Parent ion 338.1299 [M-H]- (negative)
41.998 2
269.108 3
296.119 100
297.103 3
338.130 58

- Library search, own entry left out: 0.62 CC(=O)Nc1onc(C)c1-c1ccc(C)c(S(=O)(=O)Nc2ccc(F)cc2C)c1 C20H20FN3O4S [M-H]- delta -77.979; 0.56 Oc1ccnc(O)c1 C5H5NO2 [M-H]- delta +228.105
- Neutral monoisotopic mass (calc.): 339.1372
- Which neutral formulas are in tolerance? C22H17N3O (0.0 ppm), C14H18F5N3O (+0.5 ppm), C12H26N3O4PS (-2.9 ppm), C17H17F4N3 (+3.9 ppm); 26 CHNOPSFCl formulas within 5 ppm
- Provide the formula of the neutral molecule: C22H17N3O
- Which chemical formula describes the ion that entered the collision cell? C22H16N3O-
- rdbe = 16
- In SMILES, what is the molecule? n1c(-c2ccccc2)c(-c2ccccc2)nc2ccc(NC(C)=O)cc12
- Instrument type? Orbitrap ID-X, MSn scans merged into one pseudo-MS2
- Energy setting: NCE 20/40/45/60 merged
